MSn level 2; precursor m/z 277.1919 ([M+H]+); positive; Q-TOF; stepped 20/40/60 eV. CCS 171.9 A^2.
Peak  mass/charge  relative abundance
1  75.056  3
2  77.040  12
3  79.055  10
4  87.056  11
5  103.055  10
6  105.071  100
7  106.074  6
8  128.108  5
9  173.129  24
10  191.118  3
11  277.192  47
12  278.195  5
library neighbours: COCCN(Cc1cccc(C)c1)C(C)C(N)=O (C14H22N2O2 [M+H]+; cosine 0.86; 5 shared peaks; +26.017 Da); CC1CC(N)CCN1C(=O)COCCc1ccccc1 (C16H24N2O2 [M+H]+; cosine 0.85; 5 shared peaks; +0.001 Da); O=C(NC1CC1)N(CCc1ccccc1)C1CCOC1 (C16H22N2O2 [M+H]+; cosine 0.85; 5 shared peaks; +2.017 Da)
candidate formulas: C9H24N8S (+0.6 ppm), C14H29O3P (-2.9 ppm), C16H24N2O2 (+3.1 ppm), C9H21FN8O (+8.6 ppm), C13H28N2O2S (-9.1 ppm); 8 CHNOPSFCl formulas within 10 ppm
formula: C16H24N2O2
fragments: 173.129 C8H17N2O2+; 105.071 C8H9+; 77.040 C6H5+
diagnostic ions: 77.040 = phenyl
rdbe: 6
smiles: CC(NC(=O)CNC(C)C1CCOC1)c1ccccc1
name: 2-{[1-(oxolan-3-yl)ethyl]amino}-N-(1-phenylethyl)acetamide
